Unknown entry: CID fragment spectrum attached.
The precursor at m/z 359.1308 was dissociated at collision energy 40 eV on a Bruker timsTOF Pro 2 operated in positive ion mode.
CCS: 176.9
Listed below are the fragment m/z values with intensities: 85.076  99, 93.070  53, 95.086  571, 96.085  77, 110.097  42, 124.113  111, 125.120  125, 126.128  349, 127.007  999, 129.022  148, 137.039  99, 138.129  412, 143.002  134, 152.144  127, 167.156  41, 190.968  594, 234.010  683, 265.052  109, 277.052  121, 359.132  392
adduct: [M+H]+
formula: C15H23ClN4O2S
smiles: N1(S(=O)(=O)c2cc(Cl)cnc2N)CCN(C)CC12CCCCC2
